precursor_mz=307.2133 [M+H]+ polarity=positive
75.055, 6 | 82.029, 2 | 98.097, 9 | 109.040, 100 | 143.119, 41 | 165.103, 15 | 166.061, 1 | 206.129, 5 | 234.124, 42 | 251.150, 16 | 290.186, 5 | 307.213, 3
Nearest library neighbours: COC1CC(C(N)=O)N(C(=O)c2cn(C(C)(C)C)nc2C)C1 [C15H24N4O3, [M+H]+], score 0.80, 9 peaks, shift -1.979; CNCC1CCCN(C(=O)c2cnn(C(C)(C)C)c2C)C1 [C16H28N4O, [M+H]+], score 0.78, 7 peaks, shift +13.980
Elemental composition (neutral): C16H26N4O2
Which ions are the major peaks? 251.150 C12H19N4O2+; 234.124 C12H16N3O2+; 165.103 C9H13N2O+; 143.119 C7H15N2O+; 109.040 C5H5N2O+
Neutral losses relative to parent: C4H8 (butene) to 251.150
Propose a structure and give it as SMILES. Cc1c(C(=O)N(CC(N)=O)C2CCCC2)cnn1C(C)(C)C
Instrument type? Bruker timsTOF Pro 2
Energy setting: 20/40/60 eV combined
Collision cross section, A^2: 177.3
